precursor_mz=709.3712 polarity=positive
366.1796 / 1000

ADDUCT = [2M+Na]+
FORMULA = C19H25N3O3
PRECURSOR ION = C38H50N6NaO6+
INSTRUMENT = Bruker timsTOF Pro 2
COLLISION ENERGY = 20 eV
CCS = 268.4
